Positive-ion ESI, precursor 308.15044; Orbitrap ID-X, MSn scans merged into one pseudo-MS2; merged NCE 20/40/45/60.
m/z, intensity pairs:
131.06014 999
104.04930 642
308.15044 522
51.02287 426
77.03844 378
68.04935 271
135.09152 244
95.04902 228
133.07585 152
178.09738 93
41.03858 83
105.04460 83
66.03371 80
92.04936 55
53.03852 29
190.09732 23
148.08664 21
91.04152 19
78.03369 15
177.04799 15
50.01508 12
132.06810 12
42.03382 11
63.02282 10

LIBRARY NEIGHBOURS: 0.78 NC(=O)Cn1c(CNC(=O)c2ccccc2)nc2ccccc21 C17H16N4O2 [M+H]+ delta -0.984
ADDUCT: [M+H]+
CANDIDATE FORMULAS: C9H18F5N5O (0.0 ppm), C17H17N5O (-0.5 ppm), C12H17F4N5 (+3.8 ppm), C16H21NO5 (+3.9 ppm), C14H23F2NO2S (+4.6 ppm); 12 CHNOPSFCl formulas within 5 ppm
FORMULA: C17H17N5O
PRECURSOR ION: C17H18N5O+
FRAGMENTS: 131.06014 C8H7N2+; 104.04930 C7H6N+; 77.03844 C6H5+
SMILES: Cc1cc(C(=O)NCc2nc3ccccc3[nH]2)nc(C2CC2)n1
